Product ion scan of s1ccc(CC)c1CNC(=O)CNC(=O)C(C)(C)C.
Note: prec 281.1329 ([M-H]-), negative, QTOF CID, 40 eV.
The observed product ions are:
100.0761 8 C5H10NO-
106.0666 6
111.0269 100 C6H7S-
139.0876 23 C7H11N2O-
140.0533 20 C7H10NS-
140.0722 24 C7H10NO2-
157.1000 52 C7H13N2O2-
281.1347 11 C14H21N2O2S-
CCS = 173.9
